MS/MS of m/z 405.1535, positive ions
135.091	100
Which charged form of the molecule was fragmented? [M+H]+. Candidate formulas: C20H19F3N4O2 (+0.5 ppm), C15H22F6N4S (-1.8 ppm), C22H28O3S2 (-4.4 ppm); 80 CHNOPSFCl formulas within 5 ppm. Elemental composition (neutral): C20H19F3N4O2. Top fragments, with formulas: 135.091 C8H11N2+. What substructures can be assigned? amide; benzene ring; pyrazole; trifluoromethyl. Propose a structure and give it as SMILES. Cc1oc(-c2cccc(C(F)(F)F)c2)nc1C(=O)NC1CCCc2nn(C)cc21. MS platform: Orbitrap ID-X. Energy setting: NCE 30.
